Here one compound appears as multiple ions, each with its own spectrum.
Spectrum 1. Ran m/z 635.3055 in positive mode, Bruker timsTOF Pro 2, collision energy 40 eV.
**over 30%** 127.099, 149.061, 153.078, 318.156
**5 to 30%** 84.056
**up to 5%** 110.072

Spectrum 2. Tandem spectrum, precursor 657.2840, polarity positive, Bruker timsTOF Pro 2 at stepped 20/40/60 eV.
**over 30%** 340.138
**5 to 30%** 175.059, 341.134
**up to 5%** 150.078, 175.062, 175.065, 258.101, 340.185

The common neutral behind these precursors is 317.1491 from 635.3055 as [2M+H]+, 317.1474 from 657.2840 as [2M+Na]+.
Formula: C15H19N5O3
Fragments: from the [2M+Na]+ precursor, 340.138 C15H19N5NaO3+, 175.059 C6H8N4NaO+
Smiles: CC(NC(=O)NCc1ccc2c(c1)OCCO2)c1nncn1C
